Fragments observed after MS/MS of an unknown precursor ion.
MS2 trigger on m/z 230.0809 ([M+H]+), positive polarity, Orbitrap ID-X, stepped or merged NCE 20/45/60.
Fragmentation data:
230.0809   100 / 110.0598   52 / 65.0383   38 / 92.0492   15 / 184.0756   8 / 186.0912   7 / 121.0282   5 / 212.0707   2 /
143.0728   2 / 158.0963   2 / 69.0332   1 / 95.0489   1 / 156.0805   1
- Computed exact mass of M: 229.0739
- Give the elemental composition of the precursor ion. C13H12NO3+
- Assign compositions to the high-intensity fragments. 110.0598 C6H8NO+; 92.0492 C6H6N+; 65.0383 C5H5+
- Which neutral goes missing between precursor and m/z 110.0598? C7H4O2
- Formula: C13H11NO3
- What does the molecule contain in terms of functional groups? carboxylic acid; benzene ring; pyridine
- Give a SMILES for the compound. c1ccc(C)c(Oc2ccc(C(=O)O)cc2)n1
